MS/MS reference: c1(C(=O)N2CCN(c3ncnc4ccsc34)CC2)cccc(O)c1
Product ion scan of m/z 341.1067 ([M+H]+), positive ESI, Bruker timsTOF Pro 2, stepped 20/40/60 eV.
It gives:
strong (>30%): 121.0286 [C7H5O2+] 190.0867 [C11H12NO2+] 341.1071 [C17H17N4O2S+]
medium (5-30%): 93.0336 [C6H5O+] 151.0323 178.0436 [C8H8N3S+]
weak (<5%): 65.0388 [C5H5+] 152.0300 221.0855 [C10H13N4S+]
